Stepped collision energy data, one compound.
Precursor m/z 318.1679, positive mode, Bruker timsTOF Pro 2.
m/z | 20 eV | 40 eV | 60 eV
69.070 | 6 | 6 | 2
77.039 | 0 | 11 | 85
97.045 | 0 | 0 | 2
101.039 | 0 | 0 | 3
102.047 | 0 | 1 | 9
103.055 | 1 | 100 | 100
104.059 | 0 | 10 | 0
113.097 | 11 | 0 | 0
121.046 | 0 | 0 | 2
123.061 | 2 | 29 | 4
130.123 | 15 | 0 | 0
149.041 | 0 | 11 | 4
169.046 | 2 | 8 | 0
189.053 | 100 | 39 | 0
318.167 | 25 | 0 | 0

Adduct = [M+H]+
Fragments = 189.053 C9H8F3O+, 130.123 C7H16NO+, 113.097 C7H13O+, 77.039 C6H5+
Formula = C16H22F3NO2
Smiles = CC1CC(NC(C)c2ccccc2OC(F)(F)F)CC(C)O1
Name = 2,6-dimethyl-N-{1-[2-(trifluoromethoxy)phenyl]ethyl}oxan-4-amine
